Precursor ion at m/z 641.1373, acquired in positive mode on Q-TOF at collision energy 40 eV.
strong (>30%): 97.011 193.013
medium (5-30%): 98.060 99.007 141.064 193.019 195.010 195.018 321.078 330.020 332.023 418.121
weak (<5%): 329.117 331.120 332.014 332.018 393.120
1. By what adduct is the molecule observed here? [2M+H]+
2. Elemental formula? C15H16N2O2S2
3. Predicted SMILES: O=C(NCc1ccsc1)C1CC1C(=O)NCc1ccsc1
4. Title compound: (1R,2R)-N1,N2-bis[(thiophen-3-yl)methyl]cyclopropane-1,2-dicarboxamide
